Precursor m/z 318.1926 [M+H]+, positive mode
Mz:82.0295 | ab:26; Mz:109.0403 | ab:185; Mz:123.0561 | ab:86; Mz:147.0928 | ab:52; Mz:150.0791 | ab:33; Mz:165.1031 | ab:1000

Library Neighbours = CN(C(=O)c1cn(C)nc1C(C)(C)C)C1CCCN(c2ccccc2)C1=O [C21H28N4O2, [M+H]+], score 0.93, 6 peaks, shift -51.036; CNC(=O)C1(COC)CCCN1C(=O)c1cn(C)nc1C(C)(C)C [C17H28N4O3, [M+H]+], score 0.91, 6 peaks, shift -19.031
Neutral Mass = 317.1852
Formula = C16H23N5O2
Precursor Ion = C16H24N5O2+
Fragments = 165.1031 C9H13N2O+; 123.0561 C6H7N2O+; 109.0403 C5H5N2O+
Smiles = Cc1noc(C2CCN(C(=O)c3cn(C)nc3C(C)(C)C)C2)n1
Instrument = Bruker timsTOF Pro 2
Collision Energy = 40 eV
Ccs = 178.8
